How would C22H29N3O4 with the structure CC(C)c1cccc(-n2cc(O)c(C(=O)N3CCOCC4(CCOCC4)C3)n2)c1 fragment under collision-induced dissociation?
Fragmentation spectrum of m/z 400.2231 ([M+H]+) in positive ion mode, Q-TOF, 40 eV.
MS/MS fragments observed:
M/Z  Relative intensity
229.098  1.000
172.134  0.132
272.140  0.053
400.225  0.021
Collision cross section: 195.2
